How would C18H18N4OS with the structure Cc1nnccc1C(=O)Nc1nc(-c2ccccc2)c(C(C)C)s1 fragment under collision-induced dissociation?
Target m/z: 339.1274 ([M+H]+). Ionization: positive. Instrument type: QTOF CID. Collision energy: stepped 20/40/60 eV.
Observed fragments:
339.129 [100] "C18H19N4OS+" | 245.075 [49] "C13H13N2OS+" | 95.061 [31] "C5H7N2+" | 187.033 [10] "C10H7N2S+" | 230.051 [5] "C12H10N2OS+" | 161.042 [5] | 322.102 [4] "C18H16N3OS+" | 203.028 [4] "C10H7N2OS+" | 229.044 [4] "C12H9N2OS+" | 202.057 [4] "C11H10N2S+" | 128.063 [4] | 203.064 [3] "C11H11N2S+" | 201.049 [3] "C11H9N2S+" | 175.046 [3] | 219.096 [2] "C12H15N2S+"
